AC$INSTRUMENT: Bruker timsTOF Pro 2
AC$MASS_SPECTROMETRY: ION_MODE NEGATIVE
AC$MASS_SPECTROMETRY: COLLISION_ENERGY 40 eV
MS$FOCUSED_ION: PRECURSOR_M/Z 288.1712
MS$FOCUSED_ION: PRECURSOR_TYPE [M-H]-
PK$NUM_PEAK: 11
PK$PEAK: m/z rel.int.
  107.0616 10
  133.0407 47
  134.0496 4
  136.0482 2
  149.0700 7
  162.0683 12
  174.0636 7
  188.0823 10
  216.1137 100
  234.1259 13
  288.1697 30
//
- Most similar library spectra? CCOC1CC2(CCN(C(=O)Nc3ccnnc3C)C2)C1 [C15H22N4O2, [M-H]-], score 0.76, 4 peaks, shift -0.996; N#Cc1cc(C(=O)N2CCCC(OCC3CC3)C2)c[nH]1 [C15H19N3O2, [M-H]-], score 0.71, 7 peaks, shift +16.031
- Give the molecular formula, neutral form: C16H23N3O2
- Product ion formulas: 234.1259 C12H16N3O2-; 216.1137 C12H14N3O-; 133.0407 C7H5N2O-
- m/z 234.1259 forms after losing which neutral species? C4H6
- Top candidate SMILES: O=C(c1c[nH]nc1C1CC1)N1CCCC(OCC2CC2)C1
